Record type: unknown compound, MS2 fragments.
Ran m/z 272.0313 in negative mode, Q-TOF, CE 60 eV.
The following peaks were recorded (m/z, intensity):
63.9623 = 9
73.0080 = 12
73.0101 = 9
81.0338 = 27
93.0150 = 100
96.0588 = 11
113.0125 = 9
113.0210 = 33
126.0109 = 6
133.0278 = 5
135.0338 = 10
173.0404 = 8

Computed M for [M-H]-: 272.0313 + 1.0073 = 273.0386
My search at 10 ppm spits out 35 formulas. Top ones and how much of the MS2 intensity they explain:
C10H9F2N3O2S +0.8 ppm, 100%
C11H13FNO2PS -1.1 ppm, 96%
C9H8FN3O6 -4.2 ppm, 96%
C11H10F2NO3P +7.1 ppm, 96%
Note: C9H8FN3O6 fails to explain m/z 63.9623, but C10H9F2N3O2S accounts for it as O2S-.
Highest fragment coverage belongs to C10H9F2N3O2S, which deviates by +0.8 ppm and has RDBE 7.
How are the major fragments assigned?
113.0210 C6H3F2-, loss of C4H5N3O2S
93.0150 C6H2F-, loss of C4H6FN3O2S
73.0080 C6H-, loss of C4H7F2N3O2S
63.9623 O2S-, loss of C10H8F2N3
Cleaved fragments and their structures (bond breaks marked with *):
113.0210 *c1ccc(F)cc1F
ID: Cn1ccc(NS(=O)(=O)c2ccc(F)cc2F)n1  FORMULA: C10H9F2N3O2S
